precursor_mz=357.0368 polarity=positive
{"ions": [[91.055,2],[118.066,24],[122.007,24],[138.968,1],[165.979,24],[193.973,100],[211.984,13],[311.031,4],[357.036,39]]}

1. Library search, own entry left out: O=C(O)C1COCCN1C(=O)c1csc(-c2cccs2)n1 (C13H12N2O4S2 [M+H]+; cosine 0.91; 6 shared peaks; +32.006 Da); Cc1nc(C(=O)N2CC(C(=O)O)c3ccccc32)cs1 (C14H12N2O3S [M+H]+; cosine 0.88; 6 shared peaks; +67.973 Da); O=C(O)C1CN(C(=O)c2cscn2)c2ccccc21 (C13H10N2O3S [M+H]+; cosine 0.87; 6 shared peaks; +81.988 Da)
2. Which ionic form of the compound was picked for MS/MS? [M+H]+
3. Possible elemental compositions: C17H12N2O3S2 (+1.7 ppm), C17H7ClF2N4O (+5.3 ppm), C10H13FN2O9S (-8.6 ppm), C14H14ClN2O5P (-9.4 ppm); 164 CHNOPSFCl formulas within 10 ppm
4. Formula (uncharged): C17H12N2O3S2
5. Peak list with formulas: 193.973 C8H4NOS2+, 165.979 C7H4NS2+, 118.066 C8H8N+
6. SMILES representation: O=C(O)C1CN(C(=O)c2csc(-c3ccsc3)n2)c2ccccc21
7. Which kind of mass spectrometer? Bruker timsTOF Pro 2
8. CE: 20/40/60 eV combined
9. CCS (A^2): 176.8
